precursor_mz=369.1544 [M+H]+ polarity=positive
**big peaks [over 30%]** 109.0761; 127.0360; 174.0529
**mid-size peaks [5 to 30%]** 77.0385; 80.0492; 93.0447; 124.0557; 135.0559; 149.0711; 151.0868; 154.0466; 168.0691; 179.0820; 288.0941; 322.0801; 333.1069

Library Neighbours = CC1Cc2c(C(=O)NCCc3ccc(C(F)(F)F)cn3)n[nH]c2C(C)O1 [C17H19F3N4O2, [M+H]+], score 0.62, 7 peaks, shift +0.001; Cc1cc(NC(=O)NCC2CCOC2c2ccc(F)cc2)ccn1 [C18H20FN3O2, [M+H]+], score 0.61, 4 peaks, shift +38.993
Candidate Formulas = C17H19F3N4O2 (+3.0 ppm), C17H27F3OS2 (+4.3 ppm), C20H18F2N4O (+6.1 ppm), C23H17FN4 (+9.2 ppm); 89 CHNOPSFCl formulas within 10 ppm
Formula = C17H19F3N4O2
Fragments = 288.0941 C15H12F2N3O+, 174.0529 C8H7F3N+, 109.0761 C6H9N2+
Groups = amide; primary amine; benzene ring; trifluoromethyl
Smiles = c1c(CN)cc(NC(=O)c2c(CC)c(CC)n[nH]c2=O)cc1C(F)(F)F
Instrument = Bruker timsTOF Pro 2
Collision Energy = 60 eV
Ccs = 192.4
